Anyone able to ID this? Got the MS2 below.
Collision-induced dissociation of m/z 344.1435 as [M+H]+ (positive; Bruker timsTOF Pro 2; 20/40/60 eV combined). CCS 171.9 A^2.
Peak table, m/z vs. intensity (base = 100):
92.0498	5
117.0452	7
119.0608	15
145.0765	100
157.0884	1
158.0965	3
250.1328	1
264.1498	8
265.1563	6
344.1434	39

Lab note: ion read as [M+H]+, so M = 344.1435 - 1.0073 = 343.1362 Da.
Elemental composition C18H21N3O2S (+2.3 ppm, RDBE 10), picked from 60 formulas within 10 ppm.
Working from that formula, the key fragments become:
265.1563 C17H19N3+, loss of CH3O2S
264.1498 C17H18N3+, loss of CH4O2S
145.0765 C9H9N2+, loss of C9H13NO2S
119.0608 C7H7N2+, loss of C11H15NO2S
117.0452 C7H5N2+, loss of C11H17NO2S
Rough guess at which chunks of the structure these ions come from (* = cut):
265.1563 *Cc1cccc(NCc2cn3c(C)cccc3n2)c1C
264.1498 *Cc1cccc(NCc2cn3c(C)cccc3n2)c1C
145.0765 *Cc1cn2c(C)cccc2n1
119.0608 *c1cn2c(*)cccc2n1
Matched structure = 3-(methanesulfonylmethyl)-2-methyl-N-({5-methylimidazo[1,2-a]pyridin-2-yl}methyl)aniline, C18H21N3O2S, Cc1c(CS(C)(=O)=O)cccc1NCc1cn2c(C)cccc2n1
